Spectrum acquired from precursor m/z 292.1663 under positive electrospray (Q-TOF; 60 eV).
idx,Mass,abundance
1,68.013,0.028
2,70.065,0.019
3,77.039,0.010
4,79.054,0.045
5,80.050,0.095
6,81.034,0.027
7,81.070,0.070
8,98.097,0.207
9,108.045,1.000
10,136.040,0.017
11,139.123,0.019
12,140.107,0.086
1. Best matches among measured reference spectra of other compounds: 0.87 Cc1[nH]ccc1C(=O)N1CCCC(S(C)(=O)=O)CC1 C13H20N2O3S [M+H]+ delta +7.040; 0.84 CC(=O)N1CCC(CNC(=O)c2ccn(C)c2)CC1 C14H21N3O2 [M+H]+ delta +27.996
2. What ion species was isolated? [M+H]+
3. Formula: C15H21N3O3
4. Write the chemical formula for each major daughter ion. 140.107 C8H14NO+, 108.045 C6H6NO+, 98.097 C6H12N+, 81.070 C6H9+, 80.050 C5H6N+, 79.054 C6H7+
5. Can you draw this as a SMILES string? C1CCC(CNC(C)=O)N(C(=O)Cc2ccc(O)cn2)C1
